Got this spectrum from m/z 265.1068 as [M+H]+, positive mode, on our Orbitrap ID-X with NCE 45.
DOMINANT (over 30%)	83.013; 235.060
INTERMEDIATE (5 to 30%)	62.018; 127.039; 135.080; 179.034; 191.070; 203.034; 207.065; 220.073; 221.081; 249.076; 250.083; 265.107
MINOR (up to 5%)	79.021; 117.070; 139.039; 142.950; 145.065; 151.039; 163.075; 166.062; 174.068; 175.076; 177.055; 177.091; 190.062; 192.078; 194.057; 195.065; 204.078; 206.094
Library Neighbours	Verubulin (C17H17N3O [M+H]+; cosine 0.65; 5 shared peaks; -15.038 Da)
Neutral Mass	264.0998
Formula	C14H16O5
Class	Phenylpropanoids and polyketides / Coumarins and derivatives
Smiles	COc1cc(C)c2c(OC)c(C)c(=O)oc2c1OC
Name	4,7,8-trimethoxy-3,5-dimethylchromen-2-one
